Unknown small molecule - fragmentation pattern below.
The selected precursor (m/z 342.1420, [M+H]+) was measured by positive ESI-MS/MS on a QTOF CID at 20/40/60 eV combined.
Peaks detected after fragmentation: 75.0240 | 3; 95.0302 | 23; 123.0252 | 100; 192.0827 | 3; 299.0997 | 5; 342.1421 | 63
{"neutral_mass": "341.1340", "precursor_ion": "C19H18F2N3O+", "fragments": "299.0997 C17H13F2N2O+; 192.0827 C11H11FNO+; 123.0252 C7H4FO+", "formula": "C19H17F2N3O", "rdbe": "12", "smiles": "N#Cc1ccc(F)cc1CN1CCN(C(=O)c2ccccc2F)CC1"}
